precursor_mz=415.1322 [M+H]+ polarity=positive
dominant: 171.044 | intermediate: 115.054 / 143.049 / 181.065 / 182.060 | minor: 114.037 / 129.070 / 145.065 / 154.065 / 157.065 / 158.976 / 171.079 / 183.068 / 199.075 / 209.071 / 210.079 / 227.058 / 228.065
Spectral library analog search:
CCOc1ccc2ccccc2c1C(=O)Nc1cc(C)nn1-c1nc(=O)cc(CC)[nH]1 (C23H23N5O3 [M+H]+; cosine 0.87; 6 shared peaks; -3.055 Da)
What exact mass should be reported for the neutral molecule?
414.1249
From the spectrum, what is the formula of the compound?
C21H22N2O5S
Top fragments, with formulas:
182.060 C12H8NO+, 171.044 C11H7O2+, 143.049 C10H7O+
Can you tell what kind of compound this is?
Amino acids, peptides, and analogues
Which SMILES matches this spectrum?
O=C(O)C1N2C(=O)C(NC(=O)c3c(OCC)ccc4ccccc34)C2SC1(C)C
Best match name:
nafcillin
Instrument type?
Orbitrap ID-X
CE:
NCE 60
